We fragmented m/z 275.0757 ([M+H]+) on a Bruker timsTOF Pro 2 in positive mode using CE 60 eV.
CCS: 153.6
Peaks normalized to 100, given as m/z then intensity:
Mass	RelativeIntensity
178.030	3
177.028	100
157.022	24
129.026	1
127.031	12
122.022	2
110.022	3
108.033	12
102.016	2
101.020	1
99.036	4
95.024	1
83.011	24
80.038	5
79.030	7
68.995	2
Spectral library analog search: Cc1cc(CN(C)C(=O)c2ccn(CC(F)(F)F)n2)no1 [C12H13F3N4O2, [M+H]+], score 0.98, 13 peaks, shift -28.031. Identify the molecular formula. C10H9F3N4O2. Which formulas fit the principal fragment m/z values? 177.028 C6H4F3N2O+, 83.011 C2H2F3+. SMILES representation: o1ccc(CNC(=O)c2ccn(CC(F)(F)F)n2)n1. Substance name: N-[(1,2-oxazol-3-yl)methyl]-1-(2,2,2-trifluoroethyl)-1H-pyrazole-3-carboxamide.
